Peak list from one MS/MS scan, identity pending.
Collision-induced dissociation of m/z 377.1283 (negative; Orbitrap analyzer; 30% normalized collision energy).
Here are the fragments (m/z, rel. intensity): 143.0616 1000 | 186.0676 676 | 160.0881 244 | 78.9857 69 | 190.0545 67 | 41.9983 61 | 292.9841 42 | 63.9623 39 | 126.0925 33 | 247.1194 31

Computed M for [M-H]-: 377.1283 + 1.0073 = 378.1356
5 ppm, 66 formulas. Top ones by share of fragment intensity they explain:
C11H23N8O3PS +1.1 ppm, 98%
C17H22N4O4S -1.6 ppm, 98%
C10H19FN10O3S +2.5 ppm, 98%
Tied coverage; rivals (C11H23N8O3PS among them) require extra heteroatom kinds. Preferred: C17H22N4O4S, -1.6 ppm, RDBE 9.
Explained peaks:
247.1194 C12H15N4O2-, loss of C5H6O2S
190.0545 C7H12NO3S-, loss of C10H9N3O
186.0676 C10H8N3O-, loss of C7H13NO3S
160.0881 C9H10N3-, loss of C8H11NO4S
143.0616 C9H7N2-, loss of C8H14N2O4S
126.0925 C7H12NO-, loss of C10H9N3O3S
78.9857 CH3O2S-, loss of C16H18N4O2
63.9623 O2S-, loss of C17H21N4O2
41.9983 CNO-, loss of C16H21N3O3S; cyanate
Substructures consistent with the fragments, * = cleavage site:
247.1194 *OCCN(*)C(=O)NC(C)c1nc2ccccc2[nH]1
190.0545 *N1CCOC2(CCS(=O)(=O)C2)C1
186.0676 *C(=O)NC(C)c1nc2ccccc2[nH]1
160.0881 *NC(C)c1nc2ccccc2[nH]1
Formula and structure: C17H22N4O4S; CC(NC(=O)N1CCOC2(CCS(=O)(=O)C2)C1)c1nc2ccccc2[nH]1
